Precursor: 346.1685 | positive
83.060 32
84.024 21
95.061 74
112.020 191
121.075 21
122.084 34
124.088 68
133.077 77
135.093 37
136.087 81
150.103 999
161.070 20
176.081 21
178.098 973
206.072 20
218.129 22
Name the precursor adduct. [M+H]+. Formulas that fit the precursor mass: C16H27NO5S (+0.7 ppm), C18H24N3O2P (+1.8 ppm), C17H20FN5O2 (+3.2 ppm), C12H29ClN3O4P (+8.1 ppm); 47 CHNOPSFCl formulas within 10 ppm. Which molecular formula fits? C17H20FN5O2. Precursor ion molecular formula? C17H21FN5O2+. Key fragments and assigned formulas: 178.098 C9H12N3O+; 136.087 C7H10N3+; 112.020 C5H3FNO+; 95.061 C5H7N2+; 83.060 C4H7N2+. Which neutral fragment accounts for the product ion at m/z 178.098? C8H9FN2O. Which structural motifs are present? amide, lactam, pyrazole, aryl fluoride. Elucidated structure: Cn1nccc1C1C(NC(=O)c2cc(F)c[nH]2)CCC(=O)N1C1CC1. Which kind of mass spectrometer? Bruker timsTOF Pro 2. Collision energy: 40 eV. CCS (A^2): 183.8.
